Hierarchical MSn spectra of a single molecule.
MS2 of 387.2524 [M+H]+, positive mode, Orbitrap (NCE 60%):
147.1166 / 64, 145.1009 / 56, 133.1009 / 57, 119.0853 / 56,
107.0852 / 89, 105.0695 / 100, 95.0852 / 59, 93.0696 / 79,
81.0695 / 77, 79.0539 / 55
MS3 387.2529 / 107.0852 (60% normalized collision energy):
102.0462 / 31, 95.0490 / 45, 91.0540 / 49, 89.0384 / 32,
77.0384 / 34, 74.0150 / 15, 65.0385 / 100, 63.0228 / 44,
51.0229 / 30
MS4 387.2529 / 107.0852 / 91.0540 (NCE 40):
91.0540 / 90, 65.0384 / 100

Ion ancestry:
C24H35O4+, minus C16H24O4 gives C8H11+, minus CH4 gives C7H7+
Molecular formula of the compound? C24H34O4. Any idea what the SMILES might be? CC12CCC(O)CC1CCC1C2CCC2(C)C(c3ccc(=O)oc3)CCC12O. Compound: bufalin. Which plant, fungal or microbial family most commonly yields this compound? Bufonidae.
